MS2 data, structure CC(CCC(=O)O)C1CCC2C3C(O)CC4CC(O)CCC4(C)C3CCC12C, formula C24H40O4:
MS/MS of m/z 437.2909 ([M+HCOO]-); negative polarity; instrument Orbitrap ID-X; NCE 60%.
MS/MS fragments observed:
44.9976	48
71.0132	2
391.2840	100
